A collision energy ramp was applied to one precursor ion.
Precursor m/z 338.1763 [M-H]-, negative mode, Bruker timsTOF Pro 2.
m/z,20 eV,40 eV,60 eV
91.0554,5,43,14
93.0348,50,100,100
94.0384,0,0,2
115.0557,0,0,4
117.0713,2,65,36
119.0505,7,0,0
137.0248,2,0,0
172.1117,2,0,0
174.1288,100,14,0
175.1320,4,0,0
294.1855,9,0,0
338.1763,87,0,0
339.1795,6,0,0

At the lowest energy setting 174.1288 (C12H16N-) is the base peak; at the highest, 93.0348 (C6H5O-) is.
Peak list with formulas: 174.1288 C12H16N-, 117.0713 C9H9-, 93.0348 C6H5O-, 91.0554 C7H7-
Write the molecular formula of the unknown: C21H25NO3
Candidate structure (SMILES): O=C(O)c1ccccc1OCCN1CCC(Cc2ccccc2)CC1
